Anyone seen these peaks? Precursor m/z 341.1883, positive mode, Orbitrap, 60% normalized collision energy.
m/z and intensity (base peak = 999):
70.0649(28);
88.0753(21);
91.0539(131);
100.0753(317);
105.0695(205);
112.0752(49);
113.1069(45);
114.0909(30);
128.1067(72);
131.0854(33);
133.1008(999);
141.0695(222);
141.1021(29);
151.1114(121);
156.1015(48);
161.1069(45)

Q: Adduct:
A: [M+H]+
Q: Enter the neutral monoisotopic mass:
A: 340.1821
Q: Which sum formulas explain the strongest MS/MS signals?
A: 133.1008 C10H13+; 131.0854 C10H11+; 128.1067 C7H14NO+; 114.0909 C6H12NO+; 113.1069 C6H13N2+; 112.0752 C6H10NO+; 100.0753 C5H10NO+
Q: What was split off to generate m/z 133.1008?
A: C7H16N2O3S
Q: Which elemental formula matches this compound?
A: C17H28N2O3S
Q: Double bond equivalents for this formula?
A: 5
Q: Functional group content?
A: tertiary amine, sulfonamide, benzene ring, morpholine
Q: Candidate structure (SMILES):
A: Cc1cc(C)c(C)c(S(=O)(=O)NCCCN2CCOCC2)c1C
Q: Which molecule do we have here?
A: 2,3,5,6-tetramethyl-N-(3-morpholin-4-ylpropyl)benzenesulfonamide
